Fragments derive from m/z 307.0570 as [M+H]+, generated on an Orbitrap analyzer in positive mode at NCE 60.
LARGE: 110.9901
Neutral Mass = 306.0497
Precursor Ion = C14H15N2O2S2+
Fragments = 110.9901 C5H3OS+
Formula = C14H14N2O2S2
Rdbe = 9
Groups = amide; piperazine; thiophene
Smiles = c1(C(=O)N2CCN(C(=O)c3cccs3)CC2)cccs1
